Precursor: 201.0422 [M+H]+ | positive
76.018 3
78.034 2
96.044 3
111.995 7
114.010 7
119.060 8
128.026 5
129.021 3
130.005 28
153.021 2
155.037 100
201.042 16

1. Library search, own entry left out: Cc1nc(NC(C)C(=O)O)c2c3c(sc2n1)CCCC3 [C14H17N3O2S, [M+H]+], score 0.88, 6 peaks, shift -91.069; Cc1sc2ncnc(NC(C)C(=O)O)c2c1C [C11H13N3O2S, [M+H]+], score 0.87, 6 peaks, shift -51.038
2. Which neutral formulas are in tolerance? C8H9ClN2O2 (-1.7 ppm), C5H12O6S (-2.7 ppm), C6H13FO2S2 (+4.1 ppm); 6 CHNOPSFCl formulas within 5 ppm
3. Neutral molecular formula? C8H9ClN2O2
4. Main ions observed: 155.037 C7H8ClN2+; 119.060 C7H7N2+; 114.010 C5H5ClN+; 111.995 C5H3ClN+; 76.018 C5H2N+
5. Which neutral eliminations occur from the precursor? CH2O2 (formic acid (or H2O + CO)) to 155.037
6. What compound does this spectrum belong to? 2-[(5-chloropyridin-2-yl)(methyl)amino]acetic acid
7. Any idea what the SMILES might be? CN(CC(=O)O)c1ccc(Cl)cn1
8. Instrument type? Orbitrap ID-X
9. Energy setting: merged NCE 20/30/60
